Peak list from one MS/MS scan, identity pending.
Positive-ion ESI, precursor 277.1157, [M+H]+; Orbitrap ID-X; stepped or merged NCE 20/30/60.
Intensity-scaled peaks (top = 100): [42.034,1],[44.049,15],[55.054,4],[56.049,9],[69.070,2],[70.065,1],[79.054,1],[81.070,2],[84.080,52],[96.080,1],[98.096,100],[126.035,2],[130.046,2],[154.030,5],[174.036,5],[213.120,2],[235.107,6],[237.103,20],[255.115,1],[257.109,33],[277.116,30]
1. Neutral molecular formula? C12H15F3N2O2
2. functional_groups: carboxylic acid, secondary amine, piperidine, trifluoromethyl
3. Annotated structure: O=C(O)c1cn(CC2CCCCN2)cc1C(F)(F)F
